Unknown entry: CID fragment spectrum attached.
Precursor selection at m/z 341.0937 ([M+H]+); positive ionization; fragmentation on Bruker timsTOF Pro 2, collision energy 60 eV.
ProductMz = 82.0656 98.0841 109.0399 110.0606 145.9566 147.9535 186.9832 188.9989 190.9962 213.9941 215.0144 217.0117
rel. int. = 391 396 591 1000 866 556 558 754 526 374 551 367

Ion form [M+H]+; neutral M computed as 341.0937 - 1.0073 = 340.0864.
Note: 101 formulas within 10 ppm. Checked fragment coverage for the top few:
C15H18Cl2N4O +1.9 ppm, 79%
C12H17N6O2PS -2.1 ppm, 79%
C14H18ClN4O2P +2.5 ppm, 79%
Result: C15H18Cl2N4O (+1.9 ppm, RDBE 8). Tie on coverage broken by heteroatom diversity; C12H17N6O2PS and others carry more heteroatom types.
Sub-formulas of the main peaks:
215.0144 C9H9Cl2N2+, loss of C6H10N2O
213.9941 C8H6Cl2N3+, loss of C7H13NO
188.9989 C7H7Cl2N2+, loss of C8H12N2O
186.9832 C7H5Cl2N2+, loss of C8H14N2O
145.9566 C5H2Cl2N+, loss of C10H17N3O
110.0606 C6H8NO+, loss of C9H11Cl2N3
109.0399 C5H5N2O+, loss of C10H14Cl2N2
98.0841 C5H10N2+, loss of C10H9Cl2N2O
82.0656 C5H8N+, loss of C10H11Cl2N3O
Assign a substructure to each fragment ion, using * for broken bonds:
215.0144 *CCN(CC*)c1ncc(Cl)cc1Cl
145.9566 *c1ncc(Cl)cc1Cl
110.0606 *Cc1nc(C)c(C)o1
98.0841 *CN1CCN(*)CC1
Which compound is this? 1-(3,5-dichloropyridin-2-yl)-4-[(4,5-dimethyl-1,3-oxazol-2-yl)methyl]piperazine, C15H18Cl2N4O, SMILES Cc1nc(CN2CCN(c3ncc(Cl)cc3Cl)CC2)oc1C.
